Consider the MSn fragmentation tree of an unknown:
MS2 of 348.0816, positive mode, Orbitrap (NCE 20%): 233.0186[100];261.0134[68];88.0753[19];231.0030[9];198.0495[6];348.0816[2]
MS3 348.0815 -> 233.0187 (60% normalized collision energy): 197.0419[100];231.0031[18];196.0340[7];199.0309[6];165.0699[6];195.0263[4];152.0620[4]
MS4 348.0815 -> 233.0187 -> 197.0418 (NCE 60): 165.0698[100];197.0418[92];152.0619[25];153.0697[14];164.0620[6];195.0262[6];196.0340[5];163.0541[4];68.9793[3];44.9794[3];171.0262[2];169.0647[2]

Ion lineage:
C18H19ClNO2S+ -(C5H9NO2)-> C13H10ClS+ -(ClH)-> C13H9S+
1. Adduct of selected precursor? [M+H]+
2. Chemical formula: C18H18ClNO2S
3. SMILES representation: N1(C(=O)Cc2cc(Cl)ccc2Sc2ccccc2)CCOCC1
